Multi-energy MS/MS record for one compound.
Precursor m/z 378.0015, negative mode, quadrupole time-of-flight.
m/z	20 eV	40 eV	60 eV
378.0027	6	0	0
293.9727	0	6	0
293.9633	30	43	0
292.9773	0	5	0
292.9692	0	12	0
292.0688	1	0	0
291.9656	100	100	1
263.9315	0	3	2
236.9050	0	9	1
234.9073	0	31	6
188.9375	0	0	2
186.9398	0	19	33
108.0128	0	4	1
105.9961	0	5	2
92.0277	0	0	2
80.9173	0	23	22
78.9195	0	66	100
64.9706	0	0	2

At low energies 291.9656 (C9H11BrNO3S-) dominates the spectrum; 78.9195 (Br-) does so at high energies.
Adduct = [M-H]-
Formula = C13H18BrNO5S
Smiles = CCN(CC(C)C(=O)O)S(=O)(=O)c1ccc(Br)c(OC)c1
